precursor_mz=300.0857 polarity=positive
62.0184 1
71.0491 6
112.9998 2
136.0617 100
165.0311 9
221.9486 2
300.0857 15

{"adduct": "[M+H]+", "candidate_formulas": "C10H14N5O4P (+0.3 ppm), C11H22ClNO2S2 (+1.3 ppm), C9H15F6NOS (+1.9 ppm), C8H15ClFN5O4 (-4.1 ppm); 20 CHNOPSFCl formulas within 5 ppm", "formula": "C10H14N5O4P", "fragments": "165.0311 C5H10O4P+, 136.0617 C5H6N5+, 71.0491 C4H7O+", "class": "Imidazopyrimidines / Purines and purine derivatives", "groups": "imidazole, pyrimidine", "smiles": "Nc1ncc2ncn(CC3(OCP(=O)(O)O)CC3)c2n1", "name": "Besifovir", "instrument": "Orbitrap ID-X", "collision_energy": "NCE 20"}
